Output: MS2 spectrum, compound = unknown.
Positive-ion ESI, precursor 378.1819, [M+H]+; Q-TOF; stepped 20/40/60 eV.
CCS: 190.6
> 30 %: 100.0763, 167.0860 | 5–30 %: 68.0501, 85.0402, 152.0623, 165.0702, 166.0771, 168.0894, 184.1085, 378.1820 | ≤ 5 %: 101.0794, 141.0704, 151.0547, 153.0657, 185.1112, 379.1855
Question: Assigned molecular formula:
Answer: C22H23N3O3
Question: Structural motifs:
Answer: amide, methoxy, benzene ring, pyrrolidine
Question: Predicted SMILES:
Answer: c1ccccc1C(C(=O)N1CC(OC)CC1c1nnc(C)o1)c1ccccc1
